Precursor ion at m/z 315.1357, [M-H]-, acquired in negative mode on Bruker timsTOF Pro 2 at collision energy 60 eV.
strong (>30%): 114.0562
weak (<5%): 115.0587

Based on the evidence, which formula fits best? C17H20N2O4
Formula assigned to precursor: C17H19N2O4-
functional_groups: carboxylic acid, amide, lactam, benzene ring, pyrrolidine
Output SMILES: O=C(O)C1CCCN1C(=O)Cc1ccc(N2CCCC2=O)cc1
